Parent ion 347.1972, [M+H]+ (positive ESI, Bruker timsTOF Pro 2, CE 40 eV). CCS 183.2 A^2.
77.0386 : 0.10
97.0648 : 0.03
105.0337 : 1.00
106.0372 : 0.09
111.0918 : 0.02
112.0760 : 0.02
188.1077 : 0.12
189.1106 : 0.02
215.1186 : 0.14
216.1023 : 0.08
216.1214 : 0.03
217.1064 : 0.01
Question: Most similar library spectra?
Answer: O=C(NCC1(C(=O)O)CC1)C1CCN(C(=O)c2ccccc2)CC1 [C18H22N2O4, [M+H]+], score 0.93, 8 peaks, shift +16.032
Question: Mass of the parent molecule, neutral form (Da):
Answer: 346.1893
Question: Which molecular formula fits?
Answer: C19H26N2O4
Question: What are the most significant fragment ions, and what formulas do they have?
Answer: 215.1186 C13H15N2O+, 188.1077 C12H14NO+, 105.0337 C7H5O+
Question: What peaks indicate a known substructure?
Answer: 105.0337 = benzoyl, 77.0386 = phenyl
Question: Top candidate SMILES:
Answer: O=C(NC1(CO)CCOCC1)C1CCCN(C(=O)c2ccccc2)C1
